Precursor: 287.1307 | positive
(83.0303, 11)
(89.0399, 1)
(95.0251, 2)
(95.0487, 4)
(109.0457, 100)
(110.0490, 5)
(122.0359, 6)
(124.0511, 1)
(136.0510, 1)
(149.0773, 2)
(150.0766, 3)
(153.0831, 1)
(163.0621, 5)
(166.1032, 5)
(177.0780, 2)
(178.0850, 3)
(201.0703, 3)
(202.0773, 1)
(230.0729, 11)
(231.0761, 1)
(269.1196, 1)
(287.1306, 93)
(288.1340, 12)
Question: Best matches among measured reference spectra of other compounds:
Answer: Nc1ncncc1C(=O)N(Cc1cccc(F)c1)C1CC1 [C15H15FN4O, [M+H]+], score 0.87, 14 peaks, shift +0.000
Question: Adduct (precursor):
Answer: [M+H]+
Question: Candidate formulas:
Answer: C9H23ClN4O2S (+1.4 ppm), C15H15FN4O (+1.5 ppm), C11H23FO5S (-5.6 ppm), C12H21F3O2S (+6.9 ppm), C8H20FN4O4P (+9.8 ppm); 30 CHNOPSFCl formulas within 10 ppm
Question: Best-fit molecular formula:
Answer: C15H15FN4O
Question: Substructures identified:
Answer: amide, benzene ring, pyrimidine, aryl fluoride
Question: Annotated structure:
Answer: Nc1ncncc1C(=O)N(Cc1ccc(F)cc1)C1CC1
Question: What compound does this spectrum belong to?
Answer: 4-amino-N-cyclopropyl-N-[(4-fluorophenyl)methyl]pyrimidine-5-carboxamide
Question: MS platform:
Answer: Bruker timsTOF Pro 2
Question: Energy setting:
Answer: stepped 20/40/60 eV
Question: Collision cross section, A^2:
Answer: 167.7
